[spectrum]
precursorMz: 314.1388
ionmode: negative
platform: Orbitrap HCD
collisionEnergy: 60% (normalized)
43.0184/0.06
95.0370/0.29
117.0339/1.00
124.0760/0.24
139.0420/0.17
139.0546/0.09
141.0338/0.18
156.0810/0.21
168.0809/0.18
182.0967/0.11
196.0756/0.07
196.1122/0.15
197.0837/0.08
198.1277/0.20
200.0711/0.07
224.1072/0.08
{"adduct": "[M-H]-", "formula": "C18H21NO4", "smiles": "CCCn1c(C)c(C(=O)OCC)c(O)c(-c2ccccc2)c1=O"}
